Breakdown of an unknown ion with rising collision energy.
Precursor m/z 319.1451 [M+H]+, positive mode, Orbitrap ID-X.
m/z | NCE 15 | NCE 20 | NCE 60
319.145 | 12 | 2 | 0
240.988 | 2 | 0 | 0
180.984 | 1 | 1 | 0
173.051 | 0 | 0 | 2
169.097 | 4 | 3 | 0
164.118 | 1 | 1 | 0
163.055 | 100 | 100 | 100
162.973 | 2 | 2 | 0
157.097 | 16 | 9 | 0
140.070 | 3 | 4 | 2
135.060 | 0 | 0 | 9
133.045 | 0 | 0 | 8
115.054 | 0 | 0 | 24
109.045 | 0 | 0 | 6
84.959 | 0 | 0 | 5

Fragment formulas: 163.055 C10H8FO+, 157.097 C7H13N2O2+, 115.054 C9H7+. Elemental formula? C17H19FN2O3. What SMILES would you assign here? Cc1c(CNC(=O)C2CCN(C)C(=O)C2)oc2ccc(F)cc12.
